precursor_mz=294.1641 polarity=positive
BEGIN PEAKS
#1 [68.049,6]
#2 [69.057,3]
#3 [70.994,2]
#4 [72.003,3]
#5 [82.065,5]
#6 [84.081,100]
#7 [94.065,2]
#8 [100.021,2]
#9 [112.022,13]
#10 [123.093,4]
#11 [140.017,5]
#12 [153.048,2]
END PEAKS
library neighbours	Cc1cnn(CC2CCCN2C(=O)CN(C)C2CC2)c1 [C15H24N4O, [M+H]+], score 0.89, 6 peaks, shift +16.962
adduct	[M+H]+
neutral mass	293.1562
formula	C15H23N3OS
fragments	123.093 C7H11N2+; 112.022 C5H6NS+; 84.081 C5H10N+; 82.065 C5H8N+; 68.049 C4H6N+
rdbe	6
smiles	C1CC1N(C)CC(=O)N1CCCCC1c1nc(C)cs1
instrument	Bruker timsTOF Pro 2
collision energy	60 eV
ccs	167.9
